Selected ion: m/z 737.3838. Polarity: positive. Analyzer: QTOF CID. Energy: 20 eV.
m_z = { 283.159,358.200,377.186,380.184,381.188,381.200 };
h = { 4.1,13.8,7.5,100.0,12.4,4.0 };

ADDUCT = [2M+Na]+
NEUTRAL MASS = 357.1965
FORMULA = C19H24FN5O
SMILES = c1(C#N)cnc(N2CCN(C(=O)C34CCCCC3C4)CC(C)(F)C2)cn1
